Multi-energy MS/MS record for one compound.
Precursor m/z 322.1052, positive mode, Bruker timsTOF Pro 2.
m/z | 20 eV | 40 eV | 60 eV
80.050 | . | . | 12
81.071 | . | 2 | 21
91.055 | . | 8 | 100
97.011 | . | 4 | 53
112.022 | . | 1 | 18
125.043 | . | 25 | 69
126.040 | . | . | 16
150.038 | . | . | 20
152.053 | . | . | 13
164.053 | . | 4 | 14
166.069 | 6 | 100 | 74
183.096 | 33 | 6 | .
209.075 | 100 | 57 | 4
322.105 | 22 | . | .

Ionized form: [M+H]+. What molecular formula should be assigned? C15H19N3OS2. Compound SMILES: Cc1nc2c(s1)CCCC2CNC(=O)Nc1cscc1C. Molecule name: 1-[(2-methyl-4,5,6,7-tetrahydro-1,3-benzothiazol-4-yl)methyl]-3-(4-methylthiophen-3-yl)urea.
